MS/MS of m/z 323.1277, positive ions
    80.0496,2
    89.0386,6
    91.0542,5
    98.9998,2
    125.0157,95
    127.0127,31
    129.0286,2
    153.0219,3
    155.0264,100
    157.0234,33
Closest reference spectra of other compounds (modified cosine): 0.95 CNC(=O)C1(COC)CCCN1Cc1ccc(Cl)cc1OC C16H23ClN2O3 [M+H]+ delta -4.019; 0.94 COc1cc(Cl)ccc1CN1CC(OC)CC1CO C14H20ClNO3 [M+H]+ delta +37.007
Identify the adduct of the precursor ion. [M+H]+
Formula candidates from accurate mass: C15H19ClN4O2 (+2.4 ppm), C13H24ClN2O3P (-2.7 ppm), C10H20Cl2N8 (+5.0 ppm); 58 CHNOPSFCl formulas within 10 ppm
Deduce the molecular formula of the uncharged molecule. C15H19ClN4O2
Can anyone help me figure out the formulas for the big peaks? 155.0264 C8H8ClO+; 125.0157 C7H6Cl+; 89.0386 C7H5+
Which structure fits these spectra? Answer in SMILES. C1(OC)CN(Cc2ccc(Cl)cc2OC)CC1c1c[nH]nn1
MS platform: Bruker timsTOF Pro 2
Collision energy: 40 eV
CCS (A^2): 173.0
